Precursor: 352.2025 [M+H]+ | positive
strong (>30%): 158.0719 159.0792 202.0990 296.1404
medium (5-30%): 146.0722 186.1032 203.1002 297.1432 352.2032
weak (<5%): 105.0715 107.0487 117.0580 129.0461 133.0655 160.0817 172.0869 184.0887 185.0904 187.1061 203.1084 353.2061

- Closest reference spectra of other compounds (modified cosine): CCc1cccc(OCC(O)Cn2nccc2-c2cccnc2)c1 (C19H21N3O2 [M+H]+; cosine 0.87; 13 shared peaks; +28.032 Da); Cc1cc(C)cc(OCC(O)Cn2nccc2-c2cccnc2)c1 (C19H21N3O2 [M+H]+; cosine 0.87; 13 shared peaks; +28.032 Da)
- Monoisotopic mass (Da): 351.1947
- Formula: C21H25N3O2
- What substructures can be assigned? alcohol; benzene ring; pyridine; pyrazole
- What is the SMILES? CC(C)(C)c1ccc(OCC(O)Cn2nccc2-c2cccnc2)cc1
- Instrument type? Bruker timsTOF Pro 2
- Which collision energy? 40 eV
- Collision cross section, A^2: 181.4
